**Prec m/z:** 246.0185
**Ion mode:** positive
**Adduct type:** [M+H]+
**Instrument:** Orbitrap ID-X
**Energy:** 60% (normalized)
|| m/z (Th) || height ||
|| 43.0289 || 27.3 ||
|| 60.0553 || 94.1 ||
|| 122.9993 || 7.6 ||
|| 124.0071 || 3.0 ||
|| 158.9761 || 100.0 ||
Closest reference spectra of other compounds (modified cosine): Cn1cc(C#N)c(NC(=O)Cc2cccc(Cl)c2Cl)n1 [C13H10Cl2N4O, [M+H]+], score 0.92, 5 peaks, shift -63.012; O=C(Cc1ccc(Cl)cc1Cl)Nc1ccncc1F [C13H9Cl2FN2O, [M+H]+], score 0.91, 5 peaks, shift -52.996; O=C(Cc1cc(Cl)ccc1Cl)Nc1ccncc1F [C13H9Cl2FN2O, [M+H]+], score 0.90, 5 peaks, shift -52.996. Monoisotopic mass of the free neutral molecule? 245.0123. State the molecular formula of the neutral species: C9H9Cl2N3O. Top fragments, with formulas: 158.9761 C7H5Cl2+; 122.9993 C7H4Cl+; 60.0553 CH6N3+; 43.0289 CH3N2+. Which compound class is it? Halobenzenes. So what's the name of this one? guanfacine. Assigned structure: NC(N)=NC(=O)Cc1c(Cl)cccc1Cl.
